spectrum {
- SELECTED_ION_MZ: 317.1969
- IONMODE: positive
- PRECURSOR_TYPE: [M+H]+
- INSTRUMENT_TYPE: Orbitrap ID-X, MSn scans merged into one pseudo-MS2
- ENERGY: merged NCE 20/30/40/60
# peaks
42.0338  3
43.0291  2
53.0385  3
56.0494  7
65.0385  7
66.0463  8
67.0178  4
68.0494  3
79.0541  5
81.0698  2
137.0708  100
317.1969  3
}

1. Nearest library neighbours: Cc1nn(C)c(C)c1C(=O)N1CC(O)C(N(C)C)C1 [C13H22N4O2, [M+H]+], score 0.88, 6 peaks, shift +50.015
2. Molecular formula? C17H24N4O2
3. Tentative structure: COc1c(C)cnc(CN(C)C(=O)c2c(C)nn(C)c2C)c1C
